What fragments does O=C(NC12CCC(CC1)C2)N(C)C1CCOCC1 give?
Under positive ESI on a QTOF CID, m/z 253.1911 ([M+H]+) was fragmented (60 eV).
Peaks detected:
30-100%: m/z 67.0551 [C5H7+]; 95.0862 [C7H11+]
5-30%: m/z 65.0395 [C5H5+]; 70.0654 [C4H8N+]; 77.0393 [C6H5+]; 85.0650 [C5H9O+]; 91.0551 [C7H7+]; 93.0708 [C7H9+]
